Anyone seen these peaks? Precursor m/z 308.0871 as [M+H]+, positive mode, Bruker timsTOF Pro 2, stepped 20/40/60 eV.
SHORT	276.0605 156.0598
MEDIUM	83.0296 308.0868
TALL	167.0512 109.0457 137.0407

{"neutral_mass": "307.0791", "precursor_ion": "C14H15FN3O2S+", "fragments": "167.0512 C9H8FO2+; 137.0407 C8H6FO+; 109.0457 C7H6F+", "diagnostic_ions": "109.0457 = fluorobenzyl", "formula": "C14H14FN3O2S", "rdbe": "9", "groups": "ester, methoxy, thioether, benzene ring, aryl fluoride", "smiles": "COC(=O)c1cc(F)ccc1CSc1nncn1C1CC1"}
